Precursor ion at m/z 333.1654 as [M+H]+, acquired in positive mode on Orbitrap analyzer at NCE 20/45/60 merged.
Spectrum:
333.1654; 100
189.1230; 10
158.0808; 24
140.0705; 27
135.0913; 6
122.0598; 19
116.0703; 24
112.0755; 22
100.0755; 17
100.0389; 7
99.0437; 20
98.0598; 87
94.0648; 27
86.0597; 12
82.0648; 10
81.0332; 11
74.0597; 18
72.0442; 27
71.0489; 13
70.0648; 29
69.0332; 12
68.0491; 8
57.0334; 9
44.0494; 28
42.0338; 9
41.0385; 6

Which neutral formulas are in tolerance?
C14H24N2O7 (-0.7 ppm), C8H25FN8OS2 (+1.3 ppm), C12H24ClF3N4O (-2.9 ppm); 26 CHNOPSFCl formulas within 5 ppm
Molecular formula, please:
C14H24N2O7
Major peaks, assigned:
140.0705 C7H10NO2+; 98.0598 C5H8NO+; 72.0442 C3H6NO+; 70.0648 C4H8N+; 44.0494 C2H6N+
Which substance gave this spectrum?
Spectinomycin
Structure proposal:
CNC1C(O)C(NC)C2OC3(O)C(=O)CC(C)OC3OC2C1O
Commonly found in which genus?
Streptomyces
